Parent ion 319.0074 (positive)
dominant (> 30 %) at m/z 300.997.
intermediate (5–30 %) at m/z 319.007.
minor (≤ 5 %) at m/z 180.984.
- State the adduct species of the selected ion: [M+H]+
- Molecular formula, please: C14H11BrN2O2
- Peak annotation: 300.997 C14H10BrN2O+
- Classification: Indoles and derivatives / Indolines
- Canonical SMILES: O=C1Nc2ccc(Br)cc2C1(O)Cc1ccccn1
- MS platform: Orbitrap ID-X
- Collision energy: 20% (normalized)
